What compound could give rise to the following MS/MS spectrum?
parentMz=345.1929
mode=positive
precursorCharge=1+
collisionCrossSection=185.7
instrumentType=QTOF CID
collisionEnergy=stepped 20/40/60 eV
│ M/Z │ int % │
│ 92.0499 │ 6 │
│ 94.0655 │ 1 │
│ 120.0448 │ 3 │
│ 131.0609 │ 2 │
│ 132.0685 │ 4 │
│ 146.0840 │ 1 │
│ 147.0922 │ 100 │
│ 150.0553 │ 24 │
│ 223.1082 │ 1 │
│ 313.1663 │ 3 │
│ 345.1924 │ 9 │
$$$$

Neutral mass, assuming [M+H]+: 345.1929 - 1.0073 = 344.1856 Da.
Note: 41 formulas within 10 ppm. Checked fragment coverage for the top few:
C11H24N10OS +0.3 ppm, 100%
C18H24N4O3 +2.3 ppm, 100%
C12H25N8O2P +5.3 ppm, 100%
Coverage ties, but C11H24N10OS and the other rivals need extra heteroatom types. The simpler C18H24N4O3 is right (+2.3 ppm; RDBE 9).
Fragment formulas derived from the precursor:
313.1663 C17H21N4O2+, loss of methanol (CH4O)
150.0553 C8H8NO2+, loss of C10H17N3O
147.0922 C9H11N2+, loss of C9H14N2O3
132.0685 C8H8N2+, loss of C10H17N2O3
92.0499 C6H6N+, loss of C12H19N3O3
The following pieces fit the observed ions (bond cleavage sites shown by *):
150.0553 *C(=O)c1ccc(C)nc1OC
92.0499 *c1ccc(C)nc1*
Best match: 3-[(2S,4R)-2-(4,5-dimethyl-1H-imidazol-2-yl)-4-methoxypyrrolidine-1-carbonyl]-2-methoxy-6-methylpyridine (C18H24N4O3), SMILES c1(C)ccc(C(=O)N2CC(OC)CC2c2nc(C)c(C)[nH]2)c(OC)n1
